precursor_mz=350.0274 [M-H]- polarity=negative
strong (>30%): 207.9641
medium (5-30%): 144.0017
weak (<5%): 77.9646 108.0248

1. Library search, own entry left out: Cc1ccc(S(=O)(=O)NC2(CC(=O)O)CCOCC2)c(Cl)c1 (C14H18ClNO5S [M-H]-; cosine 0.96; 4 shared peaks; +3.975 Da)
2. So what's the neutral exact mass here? 351.0343
3. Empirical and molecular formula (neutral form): C13H15ClFNO5S
4. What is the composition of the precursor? C13H14ClFNO5S-
5. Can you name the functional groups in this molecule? carboxylic acid; sulfonamide; benzene ring; aryl fluoride; aryl chloride
6. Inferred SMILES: O=C(O)C1(CNS(=O)(=O)c2ccc(F)c(Cl)c2)CCOCC1
7. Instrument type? Bruker timsTOF Pro 2
8. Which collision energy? 40 eV
9. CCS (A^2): 172.1
